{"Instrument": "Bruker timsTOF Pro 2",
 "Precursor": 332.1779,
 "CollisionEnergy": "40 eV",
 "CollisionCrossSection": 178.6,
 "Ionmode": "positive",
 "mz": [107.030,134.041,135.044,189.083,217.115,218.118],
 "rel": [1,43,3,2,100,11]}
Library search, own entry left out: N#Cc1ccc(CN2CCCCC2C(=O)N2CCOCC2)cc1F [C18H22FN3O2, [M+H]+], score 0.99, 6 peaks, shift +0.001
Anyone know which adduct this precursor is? [M+H]+
Molecular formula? C18H22FN3O2
Peak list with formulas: 217.115 C13H14FN2+, 134.041 C8H5FN+
Molecular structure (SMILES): N#Cc1cccc(CN2CCCCC2C(=O)N2CCOCC2)c1F
